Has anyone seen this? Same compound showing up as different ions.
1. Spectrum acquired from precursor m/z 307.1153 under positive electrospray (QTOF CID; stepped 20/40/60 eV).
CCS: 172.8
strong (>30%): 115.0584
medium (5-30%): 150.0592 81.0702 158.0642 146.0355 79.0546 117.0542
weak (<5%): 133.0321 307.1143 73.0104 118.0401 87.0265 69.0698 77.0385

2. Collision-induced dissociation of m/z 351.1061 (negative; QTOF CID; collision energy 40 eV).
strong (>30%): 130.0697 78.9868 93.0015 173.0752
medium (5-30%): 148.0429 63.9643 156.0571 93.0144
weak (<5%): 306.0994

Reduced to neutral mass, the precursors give 306.1080 from 307.1153 as [M+H]+, 306.1079 from 351.1061 as [M+HCOO]-.
Molecular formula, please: C12H22N2O3S2. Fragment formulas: from the [M+H]+ precursor, 158.0642 C7H12NOS+, 150.0592 C5H12NO2S+, 115.0584 C6H11S+, 81.0702 C6H9+, 79.0546 C6H7+. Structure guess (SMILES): CC1(CNC(=O)NC2CCCS(=O)(=O)C2)CCCS1. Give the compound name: 1-(1,1-dioxo-1lambda6-thian-3-yl)-3-[(2-methylthiolan-2-yl)methyl]urea.
